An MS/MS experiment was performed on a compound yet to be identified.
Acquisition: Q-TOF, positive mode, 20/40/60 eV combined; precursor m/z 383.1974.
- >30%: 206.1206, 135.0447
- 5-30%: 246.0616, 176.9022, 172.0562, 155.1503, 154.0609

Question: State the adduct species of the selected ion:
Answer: [M+H]+
Question: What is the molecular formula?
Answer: C22H26N2O4
Question: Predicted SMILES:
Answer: COc1ccccc1C(=O)NC(C(=O)NC1c2ccccc2CC1O)C(C)C
